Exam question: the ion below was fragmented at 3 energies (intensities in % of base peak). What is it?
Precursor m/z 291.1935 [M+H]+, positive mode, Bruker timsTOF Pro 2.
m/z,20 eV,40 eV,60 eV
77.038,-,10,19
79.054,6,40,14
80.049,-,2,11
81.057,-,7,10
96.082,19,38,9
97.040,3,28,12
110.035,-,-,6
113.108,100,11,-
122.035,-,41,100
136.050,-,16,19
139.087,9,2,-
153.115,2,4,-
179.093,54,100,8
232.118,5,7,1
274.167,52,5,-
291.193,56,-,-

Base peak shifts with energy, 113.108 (C6H13N2+) first, then 122.035 (C5H4N3O+) at the top of the ramp.
Formula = C14H22N6O
Smiles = CN1CCn2nc(NC(=O)N3CC4CCC4(N)C3)cc2C1
